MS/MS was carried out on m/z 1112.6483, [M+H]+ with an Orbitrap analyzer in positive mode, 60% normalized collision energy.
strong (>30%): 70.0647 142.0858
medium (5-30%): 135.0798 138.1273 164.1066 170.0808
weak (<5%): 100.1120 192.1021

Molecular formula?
C57H89N7O15
Annotated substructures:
lactone; amide; lactam; ketone; alcohol; methoxy; benzene ring
What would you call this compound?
Didemnin B
Can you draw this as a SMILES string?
CCC(C)C1NC(=O)C(NC(=O)C(CC(C)C)N(C)C(=O)C2CCCN2C(=O)C(C)O)C(C)OC(=O)C(Cc2ccc(OC)cc2)N(C)C(=O)C2CCCN2C(=O)C(CC(C)C)NC(=O)C(C)C(=O)C(C(C)C)OC(=O)CC1O
